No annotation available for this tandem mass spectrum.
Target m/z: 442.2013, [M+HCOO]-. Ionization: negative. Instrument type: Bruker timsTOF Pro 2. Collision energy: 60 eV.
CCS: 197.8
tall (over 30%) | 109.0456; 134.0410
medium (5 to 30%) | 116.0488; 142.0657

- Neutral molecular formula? C20H24FN7O
- What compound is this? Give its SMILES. Cc1nnnn1C(Cc1ccc(F)cc1)C(=O)N1CCC(Cc2cnn(C)c2)C1
